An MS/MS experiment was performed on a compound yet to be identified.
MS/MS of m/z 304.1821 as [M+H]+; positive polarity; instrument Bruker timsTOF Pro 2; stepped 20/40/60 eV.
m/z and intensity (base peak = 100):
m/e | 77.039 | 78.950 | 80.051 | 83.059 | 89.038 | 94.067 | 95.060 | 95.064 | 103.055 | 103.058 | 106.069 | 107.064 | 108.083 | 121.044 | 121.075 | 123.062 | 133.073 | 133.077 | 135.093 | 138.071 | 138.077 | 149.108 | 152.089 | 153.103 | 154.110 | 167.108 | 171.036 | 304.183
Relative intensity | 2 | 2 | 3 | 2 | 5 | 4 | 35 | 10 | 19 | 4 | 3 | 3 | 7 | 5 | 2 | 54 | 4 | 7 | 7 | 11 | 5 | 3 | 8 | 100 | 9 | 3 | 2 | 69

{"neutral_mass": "303.1747", "diagnostic_ions": "77.039 = phenyl", "formula": "C17H22FN3O", "groups": "secondary amine, benzene ring, pyrazole, aryl fluoride", "smiles": "CC(NCC1CCOC1c1cnn(C)c1)c1cccc(F)c1"}
